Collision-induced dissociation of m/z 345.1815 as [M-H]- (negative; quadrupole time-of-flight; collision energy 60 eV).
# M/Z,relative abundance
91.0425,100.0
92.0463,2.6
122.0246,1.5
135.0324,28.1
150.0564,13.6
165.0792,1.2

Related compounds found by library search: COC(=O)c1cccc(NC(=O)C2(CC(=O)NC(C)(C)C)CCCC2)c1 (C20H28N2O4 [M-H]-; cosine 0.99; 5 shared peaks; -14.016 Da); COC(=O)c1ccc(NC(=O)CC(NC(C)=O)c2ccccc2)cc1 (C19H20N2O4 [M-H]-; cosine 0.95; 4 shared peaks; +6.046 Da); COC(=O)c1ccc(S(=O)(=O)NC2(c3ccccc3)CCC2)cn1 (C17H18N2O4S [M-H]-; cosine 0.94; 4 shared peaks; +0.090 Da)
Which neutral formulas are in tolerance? C9H24F2N8O4 (-0.2 ppm), C19H26N2O4 (-1.4 ppm), C22H28ClF (+7.0 ppm); 38 CHNOPSFCl formulas within 10 ppm
State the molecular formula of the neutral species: C19H26N2O4
Functional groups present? ester; amide; methoxy; benzene ring
Candidate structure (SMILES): COC(=O)c1cccc(NC(=O)C2(CC(=O)NC(C)C)CCCC2)c1
